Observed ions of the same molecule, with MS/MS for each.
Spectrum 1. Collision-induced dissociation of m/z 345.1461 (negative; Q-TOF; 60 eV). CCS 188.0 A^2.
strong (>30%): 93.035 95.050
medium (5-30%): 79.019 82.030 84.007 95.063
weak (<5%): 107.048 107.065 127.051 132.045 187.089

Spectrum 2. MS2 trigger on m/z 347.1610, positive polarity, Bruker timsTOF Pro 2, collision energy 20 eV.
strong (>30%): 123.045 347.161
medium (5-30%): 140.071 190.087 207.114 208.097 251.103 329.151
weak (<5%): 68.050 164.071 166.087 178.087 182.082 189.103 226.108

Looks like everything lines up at 346.1534 from 345.1461 as [M-H]-, 346.1537 from 347.1610 as [M+H]+ neutral.
1. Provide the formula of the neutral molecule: C18H22N2O5
2. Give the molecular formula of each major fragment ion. from the [M+H]+ precursor, 329.151 C18H21N2O4+, 251.103 C12H15N2O4+, 207.114 C11H15N2O2+, 140.071 C7H10NO2+, 123.045 C7H7O2+
3. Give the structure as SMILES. Cc1cc(C)c(C(=O)NC2COCC2NC(=O)c2oc(C)cc2C)o1
